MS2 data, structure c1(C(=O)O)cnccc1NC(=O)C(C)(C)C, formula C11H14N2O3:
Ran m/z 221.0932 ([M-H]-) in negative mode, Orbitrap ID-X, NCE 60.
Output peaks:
177.1025 226 C10H13N2O-
161.0713 42 C9H9N2O-
121.0399 72 C6H5N2O-
94.0293 88 C5H4NO-
93.0452 999 C5H5N2-
92.0375 33 C5H4N2-
41.9981 34 CNO-
